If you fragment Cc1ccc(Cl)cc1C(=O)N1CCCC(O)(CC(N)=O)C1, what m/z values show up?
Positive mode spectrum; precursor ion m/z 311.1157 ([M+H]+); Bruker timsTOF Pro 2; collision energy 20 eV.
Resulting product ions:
mz	RelativeIntensity [%]	annotation
82.065	6	C5H8N+
96.084	6
112.077	3	C6H10NO+
124.077	3	C7H10NO+
141.103	21	C7H13N2O+
153.011	100	C8H6ClO+
248.084	17	C14H15ClNO+
276.079	56	C15H15ClNO2+
293.106	82	C15H18ClN2O2+
294.091	4	C15H17ClNO3+
311.116	28	C15H20ClN2O3+
Collision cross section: 168.8
